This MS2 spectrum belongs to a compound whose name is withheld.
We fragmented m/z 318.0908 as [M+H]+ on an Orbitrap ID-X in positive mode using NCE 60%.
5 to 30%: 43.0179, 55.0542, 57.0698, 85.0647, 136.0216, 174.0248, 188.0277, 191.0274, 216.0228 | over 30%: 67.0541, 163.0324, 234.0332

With [M+H]+ as the ion type, we get M = 318.0908 - 1.0073 = 317.0835.
31 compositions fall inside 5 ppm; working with C15H15N3O3S (+0.4 ppm; RDBE 10).
Sub-formulas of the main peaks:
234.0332 C10H8N3O2S+, loss of C5H8O
188.0277 C9H6N3S+, loss of C6H10O3
85.0647 C5H9O+, loss of C10H7N3O2S
67.0541 C5H7+, loss of C10H9N3O3S
57.0698 C4H9+, loss of C11H7N3O3S; butyl cation
Structural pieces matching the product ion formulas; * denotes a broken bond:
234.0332 *n1c(=O)c2c3cccnc3sc2n(C)c1=O
85.0647 *CC1CCCO1
ID: Cn1c(=O)n(CC2CCCO2)c(=O)c2c3cccnc3sc21  FORMULA: C15H15N3O3S
